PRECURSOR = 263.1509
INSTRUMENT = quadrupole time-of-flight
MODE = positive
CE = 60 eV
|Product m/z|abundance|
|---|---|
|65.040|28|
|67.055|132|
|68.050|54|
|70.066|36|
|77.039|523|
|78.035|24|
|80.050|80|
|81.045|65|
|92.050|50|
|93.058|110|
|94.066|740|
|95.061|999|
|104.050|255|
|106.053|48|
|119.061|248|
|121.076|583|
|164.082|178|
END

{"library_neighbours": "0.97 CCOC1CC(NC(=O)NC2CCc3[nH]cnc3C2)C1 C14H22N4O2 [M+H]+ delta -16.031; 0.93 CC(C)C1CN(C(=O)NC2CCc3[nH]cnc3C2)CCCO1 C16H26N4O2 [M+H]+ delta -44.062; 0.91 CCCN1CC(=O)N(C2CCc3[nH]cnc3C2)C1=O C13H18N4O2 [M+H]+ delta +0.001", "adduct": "[M+H]+", "neutral_mass": "262.1430", "candidate_formulas": "C10H19FN4O3 (-1.9 ppm), C13H18N4O2 (+2.5 ppm), C12H22O6 (+7.6 ppm); 8 CHNOPSFCl formulas within 10 ppm", "formula": "C13H18N4O2", "rdbe": "7", "smiles": "O=C(NC1CCc2[nH]cnc2C1)NC1C2COCC21"}
